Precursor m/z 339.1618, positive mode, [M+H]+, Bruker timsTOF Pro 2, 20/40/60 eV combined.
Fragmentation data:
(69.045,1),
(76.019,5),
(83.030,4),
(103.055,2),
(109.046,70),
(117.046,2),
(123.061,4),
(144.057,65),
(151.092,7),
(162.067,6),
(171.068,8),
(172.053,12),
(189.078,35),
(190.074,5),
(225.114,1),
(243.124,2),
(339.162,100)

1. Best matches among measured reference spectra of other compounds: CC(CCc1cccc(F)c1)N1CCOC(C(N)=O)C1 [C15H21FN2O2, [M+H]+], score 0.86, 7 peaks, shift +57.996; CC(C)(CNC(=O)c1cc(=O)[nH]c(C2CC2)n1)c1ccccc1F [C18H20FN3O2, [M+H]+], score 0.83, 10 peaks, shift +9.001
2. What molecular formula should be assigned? C19H19FN4O
3. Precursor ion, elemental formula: C19H20FN4O+
4. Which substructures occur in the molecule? amide, benzene ring, pyridine, pyrazole, aryl fluoride
5. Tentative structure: CC(C)(CNC(=O)c1cc(-n2cccn2)ccn1)c1ccc(F)cc1
6. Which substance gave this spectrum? N-[2-(4-fluorophenyl)-2-methylpropyl]-4-(1H-pyrazol-1-yl)pyridine-2-carboxamide
